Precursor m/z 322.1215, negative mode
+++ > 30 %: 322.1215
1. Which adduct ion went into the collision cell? [M-H]-
2. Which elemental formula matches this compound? C17H22ClNO3
3. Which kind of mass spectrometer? Orbitrap ID-X
4. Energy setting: 20% (normalized)
